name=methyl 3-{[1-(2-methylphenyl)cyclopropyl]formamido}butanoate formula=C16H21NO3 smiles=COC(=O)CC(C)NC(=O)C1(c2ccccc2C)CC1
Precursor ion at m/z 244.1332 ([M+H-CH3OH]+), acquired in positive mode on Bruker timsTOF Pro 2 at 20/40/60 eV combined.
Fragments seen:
91.0546   0.62 / 105.0702   0.05 / 115.0543   0.11 / 116.0624   0.16 / 128.0619   0.03 / 129.0701   0.10 / 131.0859   1.00 / 159.0811   0.34 / 176.1071   0.06 / 202.1221   0.15 / 244.1341   0.04
Collision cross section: 153.5
